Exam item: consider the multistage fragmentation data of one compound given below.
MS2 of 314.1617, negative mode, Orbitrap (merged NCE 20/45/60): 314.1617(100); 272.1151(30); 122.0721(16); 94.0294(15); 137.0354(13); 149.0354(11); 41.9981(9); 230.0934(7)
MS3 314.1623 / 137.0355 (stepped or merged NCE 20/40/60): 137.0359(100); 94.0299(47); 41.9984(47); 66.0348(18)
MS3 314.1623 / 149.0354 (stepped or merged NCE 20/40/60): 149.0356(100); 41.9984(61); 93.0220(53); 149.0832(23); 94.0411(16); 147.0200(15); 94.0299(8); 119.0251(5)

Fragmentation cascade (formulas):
C16H20N5O2-, minus C10H15N3 gives C6H5N2O2-
C16H20N5O2-, minus C9H15N3 gives C7H5N2O2-
adduct	[M-H]-
formula	C16H21N5O2
smiles	CC(C)n1cnnc1C1CCN(C(=O)c2cncc(O)c2)CC1
